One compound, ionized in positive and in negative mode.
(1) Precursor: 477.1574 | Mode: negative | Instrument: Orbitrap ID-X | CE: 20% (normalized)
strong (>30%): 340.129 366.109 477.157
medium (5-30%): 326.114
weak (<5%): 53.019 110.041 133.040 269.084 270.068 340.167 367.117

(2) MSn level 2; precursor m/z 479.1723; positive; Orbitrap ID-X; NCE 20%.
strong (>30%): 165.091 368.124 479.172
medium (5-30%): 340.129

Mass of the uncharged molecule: 478.1647 from 477.1574 as [M-H]-, 478.1650 from 479.1723 as [M+H]+.
Formula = C25H23FN4O5
Fragments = from the [M-H]- precursor, 366.109 C19H16N3O5-, 340.129 C18H18N3O4-, 326.114 C17H16N3O4-
Smiles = c1ccc2c(n1)c(=O)n(CCc1ccc(OC)c(OC)c1)c(=O)n2CC(=O)Nc1ccc(F)cc1
